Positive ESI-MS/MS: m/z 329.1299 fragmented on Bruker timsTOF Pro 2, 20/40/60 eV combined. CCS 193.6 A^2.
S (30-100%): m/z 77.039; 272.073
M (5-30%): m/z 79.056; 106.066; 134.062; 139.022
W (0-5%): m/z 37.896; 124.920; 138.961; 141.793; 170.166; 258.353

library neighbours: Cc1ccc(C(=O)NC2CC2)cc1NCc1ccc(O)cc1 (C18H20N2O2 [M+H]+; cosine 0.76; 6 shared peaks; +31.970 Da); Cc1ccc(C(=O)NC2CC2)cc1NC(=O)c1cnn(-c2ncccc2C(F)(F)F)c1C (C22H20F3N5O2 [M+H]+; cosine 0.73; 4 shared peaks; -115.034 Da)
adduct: [M+H]+
formula: C18H17FN2O3
smiles: Cc1ccc(C(=O)NC2CC2)cc1NC(=O)c1c(O)cccc1F
name: N-cyclopropyl-3-(2-fluoro-6-hydroxybenzamido)-4-methylbenzamide
